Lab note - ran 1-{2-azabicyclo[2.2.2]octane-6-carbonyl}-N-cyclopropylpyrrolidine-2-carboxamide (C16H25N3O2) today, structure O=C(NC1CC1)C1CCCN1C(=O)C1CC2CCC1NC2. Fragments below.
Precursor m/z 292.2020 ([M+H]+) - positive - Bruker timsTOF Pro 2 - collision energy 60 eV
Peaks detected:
peak_mz,RA (%)
70.0654,16
77.0388,9
80.0499,6
81.0701,6
91.0542,9
92.0503,8
93.0575,24
93.0700,11
94.0655,100
95.0858,11
110.0969,39
138.0917,18
